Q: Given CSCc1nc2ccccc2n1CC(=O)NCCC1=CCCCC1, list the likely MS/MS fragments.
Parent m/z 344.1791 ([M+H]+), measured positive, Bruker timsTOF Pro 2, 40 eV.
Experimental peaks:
mz, intensity
296.1764, 848
202.0984, 413
190.0981, 397
188.0822, 413
172.0878, 726
146.0839, 700
145.0768, 1000
133.0764, 400
109.1016, 585
107.0858, 378
79.0544, 468
67.0542, 589
Ion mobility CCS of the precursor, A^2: 187.3
